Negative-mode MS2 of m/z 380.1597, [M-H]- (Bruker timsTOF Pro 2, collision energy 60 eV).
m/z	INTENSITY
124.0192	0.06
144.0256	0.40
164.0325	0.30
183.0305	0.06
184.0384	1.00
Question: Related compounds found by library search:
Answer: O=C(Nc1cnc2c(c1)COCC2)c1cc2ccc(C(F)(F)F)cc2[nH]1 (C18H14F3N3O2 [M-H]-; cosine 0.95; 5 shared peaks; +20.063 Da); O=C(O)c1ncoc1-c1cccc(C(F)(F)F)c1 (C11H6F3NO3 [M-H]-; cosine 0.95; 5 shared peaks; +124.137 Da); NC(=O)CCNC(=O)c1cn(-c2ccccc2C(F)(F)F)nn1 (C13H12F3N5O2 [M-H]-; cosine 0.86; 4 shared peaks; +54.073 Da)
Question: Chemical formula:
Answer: C19H22F3N3O2
Question: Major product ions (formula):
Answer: 184.0384 C9H5F3N-, 183.0305 C9H4F3N-, 144.0256 C9H3FN-, 124.0192 C9H2N-
Question: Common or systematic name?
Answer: N-[(2S,3R)-2-tert-butyl-6-oxopiperidin-3-yl]-6-(trifluoromethyl)-1H-indole-2-carboxamide
Question: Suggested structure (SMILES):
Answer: C(F)(F)(F)c1ccc2cc(C(=O)NC3CCC(=O)NC3C(C)(C)C)[nH]c2c1
